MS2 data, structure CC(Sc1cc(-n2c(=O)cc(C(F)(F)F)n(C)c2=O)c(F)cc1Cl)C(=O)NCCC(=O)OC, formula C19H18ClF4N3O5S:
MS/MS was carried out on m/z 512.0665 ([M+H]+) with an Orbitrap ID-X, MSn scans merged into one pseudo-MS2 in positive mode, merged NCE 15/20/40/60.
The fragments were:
-----
* 152.0319: 1.00
* 58.9950: 0.53 C2H3S+
* 187.9734: 0.26
* 110.0213: 0.25
* 229.9842: 0.20
* 480.0404: 0.18 C18H15ClF4N3O4S+
* 381.0085: 0.16
* 104.0701: 0.13 C4H10NO2+
* 195.0151: 0.12
* 201.9527: 0.10
* 72.0440: 0.07 C3H6NO+
* 201.9891: 0.05
-----
